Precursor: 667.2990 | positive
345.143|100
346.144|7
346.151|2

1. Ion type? [2M+Na]+
2. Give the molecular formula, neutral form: C17H18N6O
3. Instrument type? Bruker timsTOF Pro 2
4. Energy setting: stepped 20/40/60 eV
5. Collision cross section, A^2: 269.0
